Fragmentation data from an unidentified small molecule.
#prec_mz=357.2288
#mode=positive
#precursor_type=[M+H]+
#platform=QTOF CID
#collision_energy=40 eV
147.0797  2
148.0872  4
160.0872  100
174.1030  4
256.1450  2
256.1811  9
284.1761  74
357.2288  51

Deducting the [M+H]+ adduct from the precursor gives 357.2288 - 1.0073 = 356.2215 Da.
Filtering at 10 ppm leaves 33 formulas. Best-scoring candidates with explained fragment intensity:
C20H28N4O2 +0.8 ppm, 100%
C13H28N10S -1.1 ppm, 100%
C18H33N2O3P -3.8 ppm, 100%
C13H25FN10O +5.2 ppm, 100%
C16H24N10 +8.4 ppm, 100%
Tie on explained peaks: C20H28N4O2 vs C16H24N10. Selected C20H28N4O2 at +0.8 ppm, RDBE 9.
Assign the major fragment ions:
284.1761 C17H22N3O+, loss of C3H7NO
256.1811 C16H22N3+, loss of C4H7NO2
174.1030 C10H12N3+, loss of C10H17NO2
160.0872 C9H10N3+, loss of C11H19NO2
148.0872 C8H10N3+, loss of C12H19NO2
The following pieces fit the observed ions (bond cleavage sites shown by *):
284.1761 *C1CCC(C2CCN(c3nc4ccccc4n3C)CC2)O1
256.1811 *CCC(*)C1CCN(c2nc3ccccc3n2C)CC1
148.0872 *N(*)c1nc2ccccc2n1C
Verdict: CN(C)C(=O)C1CCC(C2CCN(c3nc4ccccc4n3C)CC2)O1 (formula C20H28N4O2).
